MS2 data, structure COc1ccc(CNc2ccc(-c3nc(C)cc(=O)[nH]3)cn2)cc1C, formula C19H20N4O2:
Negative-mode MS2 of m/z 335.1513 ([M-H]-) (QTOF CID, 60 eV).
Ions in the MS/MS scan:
| m/z | rel. int. | ion |
|---|---|---|
| 91.031 | 24 | C5H3N2- |
| 116.025 | 70 |  |
| 148.051 | 8 |  |
| 172.051 | 25 | C9H6N3O- |
| 199.063 | 100 | C10H7N4O- |
